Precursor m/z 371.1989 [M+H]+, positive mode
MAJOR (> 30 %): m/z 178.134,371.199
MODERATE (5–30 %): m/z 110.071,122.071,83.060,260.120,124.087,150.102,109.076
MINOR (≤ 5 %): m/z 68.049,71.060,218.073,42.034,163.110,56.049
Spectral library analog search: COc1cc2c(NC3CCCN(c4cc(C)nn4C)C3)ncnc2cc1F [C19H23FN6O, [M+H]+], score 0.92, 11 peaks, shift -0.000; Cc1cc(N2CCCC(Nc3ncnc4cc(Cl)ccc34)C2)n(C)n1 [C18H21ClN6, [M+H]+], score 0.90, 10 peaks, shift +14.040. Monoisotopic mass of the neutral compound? 370.1917. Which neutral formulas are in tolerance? C19H23FN6O (-0.3 ppm), C17H32ClFO5 (-1.6 ppm), C18H33ClF2OS (+2.0 ppm), C17H28FN4O2P (-4.8 ppm); 32 CHNOPSFCl formulas within 5 ppm. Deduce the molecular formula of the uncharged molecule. C19H23FN6O. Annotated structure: COc1ccc2c(NC3CCCN(c4cc(C)nn4C)C3)ncnc2c1F. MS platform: Orbitrap ID-X. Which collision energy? stepped or merged NCE 20/30/60.
